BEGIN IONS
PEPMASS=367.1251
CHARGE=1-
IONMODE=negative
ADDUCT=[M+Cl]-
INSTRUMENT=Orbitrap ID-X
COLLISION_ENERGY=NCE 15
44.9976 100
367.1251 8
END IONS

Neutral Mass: 332.1558
Candidate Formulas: C18H24N2O2S (-0.5 ppm), C16H18F2N6 (-1.2 ppm), C15H22F2N2O4 (+2.8 ppm), C13H24F4N2OS (+3.5 ppm), C15H25FN2O3S (-3.9 ppm); 26 CHNOPSFCl formulas within 5 ppm
Formula: C18H24N2O2S
